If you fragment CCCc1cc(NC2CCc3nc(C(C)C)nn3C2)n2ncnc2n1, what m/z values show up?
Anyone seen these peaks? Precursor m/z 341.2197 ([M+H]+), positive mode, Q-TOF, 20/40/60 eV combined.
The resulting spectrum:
341.221:100(C17H25N8+) 257.176:11 216.125:6(C11H14N5+) 178.110:33(C8H12N5+) 164.119:41(C9H14N3+) 149.070:9(C6H7N5+) 148.088:7(C8H10N3+) 137.083:9(C6H9N4+)
Collision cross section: 193.1
